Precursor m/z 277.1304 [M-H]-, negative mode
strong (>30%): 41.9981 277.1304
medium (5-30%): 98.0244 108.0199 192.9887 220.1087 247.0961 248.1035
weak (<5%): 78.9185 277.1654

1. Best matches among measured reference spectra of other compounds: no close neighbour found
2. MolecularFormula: C13H18N4O3
3. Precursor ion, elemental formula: C13H17N4O3-
4. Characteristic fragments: 41.9981 = cyanate
5. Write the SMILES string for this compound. O=C1CC(C(=O)Nc2cnn(CC3CCCO3)c2)CN1
6. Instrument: Orbitrap ID-X
7. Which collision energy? NCE 20/30/45/60 merged
